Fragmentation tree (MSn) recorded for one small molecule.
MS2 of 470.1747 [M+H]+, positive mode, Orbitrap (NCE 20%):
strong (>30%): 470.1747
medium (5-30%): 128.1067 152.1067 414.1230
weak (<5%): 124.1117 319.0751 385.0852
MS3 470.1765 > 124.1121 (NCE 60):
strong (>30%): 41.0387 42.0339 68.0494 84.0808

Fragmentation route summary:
C24H26ClFN5O2+ -(C16H12ClFN4O2)-> C8H14N+
Q: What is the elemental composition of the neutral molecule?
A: C24H25ClFN5O2
Q: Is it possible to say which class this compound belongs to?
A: Diazanaphthalenes / Benzodiazines
Q: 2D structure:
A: N(C(=O)C=CCN1CCCCC1)c1cc2c(Nc3ccc(F)c(Cl)c3)ncnc2cc1OC
Q: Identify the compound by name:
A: Dacomitinib
